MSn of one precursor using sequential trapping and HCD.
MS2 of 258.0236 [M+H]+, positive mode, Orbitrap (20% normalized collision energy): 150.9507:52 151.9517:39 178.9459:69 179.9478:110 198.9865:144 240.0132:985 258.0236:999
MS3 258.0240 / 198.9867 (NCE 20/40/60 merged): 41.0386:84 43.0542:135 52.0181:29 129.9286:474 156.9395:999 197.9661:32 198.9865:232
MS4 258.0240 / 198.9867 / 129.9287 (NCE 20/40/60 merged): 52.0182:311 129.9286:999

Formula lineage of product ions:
C9H13BrN3O+, minus C2H5NO gives C7H8BrN2+
1. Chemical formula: C9H12BrN3O
2. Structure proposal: CNC(=O)c1nc(C(C)C)ncc1Br
